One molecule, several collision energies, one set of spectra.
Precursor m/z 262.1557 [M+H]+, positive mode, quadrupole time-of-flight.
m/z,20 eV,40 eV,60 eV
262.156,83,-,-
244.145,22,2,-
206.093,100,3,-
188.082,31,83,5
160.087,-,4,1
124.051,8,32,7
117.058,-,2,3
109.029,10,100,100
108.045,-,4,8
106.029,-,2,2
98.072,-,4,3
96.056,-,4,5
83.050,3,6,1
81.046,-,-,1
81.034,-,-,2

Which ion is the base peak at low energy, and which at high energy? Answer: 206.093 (C10H12N3O2+) and 109.029 (C6H5O2+), respectively.
Fragments	244.145 C14H18N3O+, 206.093 C10H12N3O2+, 188.082 C10H10N3O+, 124.051 C5H6N3O+, 109.029 C6H5O2+
Formula	C14H19N3O2
Smiles	CCC(C)n1nc(NC(=O)c2ccoc2C)cc1C
